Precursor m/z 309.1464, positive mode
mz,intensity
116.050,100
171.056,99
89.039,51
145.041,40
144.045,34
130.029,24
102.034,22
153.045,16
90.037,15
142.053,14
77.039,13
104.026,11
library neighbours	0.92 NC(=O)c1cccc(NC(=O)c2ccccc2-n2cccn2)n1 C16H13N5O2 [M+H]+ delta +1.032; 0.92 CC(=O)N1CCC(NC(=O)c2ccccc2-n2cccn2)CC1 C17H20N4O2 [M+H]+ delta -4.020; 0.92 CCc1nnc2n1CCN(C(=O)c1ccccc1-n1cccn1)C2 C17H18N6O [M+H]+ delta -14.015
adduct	[M+H]+
formula	C16H16N6O
fragments	171.056 C10H7N2O+, 116.050 C8H6N+, 89.039 C7H5+
diagnostic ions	77.039 = phenyl
groups	amide, benzene ring, pyrazole
smiles	Cc1nnc2n1CCN(C(=O)c1ccccc1-n1cccn1)C2
instrument	Bruker timsTOF Pro 2
collision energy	60 eV
ccs	165.1
